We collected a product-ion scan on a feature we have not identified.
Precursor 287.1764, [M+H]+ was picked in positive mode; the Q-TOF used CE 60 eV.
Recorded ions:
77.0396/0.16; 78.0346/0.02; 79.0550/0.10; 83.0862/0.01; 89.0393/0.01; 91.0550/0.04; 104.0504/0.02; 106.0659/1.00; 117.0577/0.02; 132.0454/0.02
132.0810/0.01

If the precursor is [M+H]+, then M = 287.1764 - 1.0073 = 286.1691 Da.
Only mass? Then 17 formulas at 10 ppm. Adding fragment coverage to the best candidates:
C10H22N8S +1.1 ppm, 100%
C17H22N2O2 +3.5 ppm, 100%
C12H20F2N6 -9.2 ppm, 99%
On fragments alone C17H22N2O2 and C10H22N8S are a draw. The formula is C17H22N2O2 (+3.5 ppm, RDBE 8).
The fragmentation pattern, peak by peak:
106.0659 C7H8N+, loss of C10H15NO2
91.0550 C7H7+, loss of C10H16N2O2; benzyl/tropylium
79.0550 C6H7+, loss of C11H16N2O2
77.0396 C6H5+, loss of C11H18N2O2; phenyl
Fragmentation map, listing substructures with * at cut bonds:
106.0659 *Cc1ccccc1N*
91.0550 *Cc1ccccc1*
79.0550 *c1ccccc1*
77.0396 *c1ccccc1*
Everything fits 4-(2,4-dimethylpent-4-enoyl)-3-methyl-2,3,4,5-tetrahydro-1H-1,4-benzodiazepin-2-one, C17H22N2O2, SMILES c1ccc2c(c1)NC(=O)C(C)N(C(=O)C(C)CC(=C)C)C2.
Closely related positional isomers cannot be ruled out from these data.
